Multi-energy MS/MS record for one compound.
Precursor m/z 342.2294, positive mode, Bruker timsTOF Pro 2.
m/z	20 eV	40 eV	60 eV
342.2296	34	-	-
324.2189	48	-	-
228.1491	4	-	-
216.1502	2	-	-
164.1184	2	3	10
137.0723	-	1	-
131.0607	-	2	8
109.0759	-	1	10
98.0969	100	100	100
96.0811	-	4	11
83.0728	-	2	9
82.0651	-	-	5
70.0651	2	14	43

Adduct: [M+H]+
Fragments: 324.2189 C19H26N5+, 98.0969 C6H12N+, 96.0811 C6H10N+, 70.0651 C4H8N+
Formula: C19H27N5O
Smiles: Cc1cc(C)n(CC(=O)Nc2ccccc2NC2CCN(C)CC2)n1
